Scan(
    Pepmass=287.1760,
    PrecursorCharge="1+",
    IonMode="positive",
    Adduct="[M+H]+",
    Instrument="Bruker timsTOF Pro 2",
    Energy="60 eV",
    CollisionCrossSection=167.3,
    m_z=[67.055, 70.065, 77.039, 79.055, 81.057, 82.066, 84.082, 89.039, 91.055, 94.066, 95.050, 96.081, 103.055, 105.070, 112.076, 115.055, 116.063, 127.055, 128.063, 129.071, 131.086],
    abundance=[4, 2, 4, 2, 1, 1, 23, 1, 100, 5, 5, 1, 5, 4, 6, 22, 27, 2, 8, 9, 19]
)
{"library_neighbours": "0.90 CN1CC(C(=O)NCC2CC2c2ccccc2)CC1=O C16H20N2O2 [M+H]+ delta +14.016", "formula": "C17H22N2O2", "precursor_ion": "C17H23N2O2+", "diagnostic_ions": "91.055 = benzyl/tropylium; 77.039 = phenyl", "name": "7-(2-benzylazetidine-1-carbonyl)azepan-2-one", "smiles": "O=C1CCCCC(C(=O)N2CCC2Cc2ccccc2)N1"}
